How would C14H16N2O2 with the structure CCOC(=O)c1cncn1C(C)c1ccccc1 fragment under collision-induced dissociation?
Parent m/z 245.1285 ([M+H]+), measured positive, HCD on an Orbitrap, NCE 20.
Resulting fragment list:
**TALL (>30%)** 141.0655
**MEDIUM (5-30%)** 113.0342 105.0695 95.0237
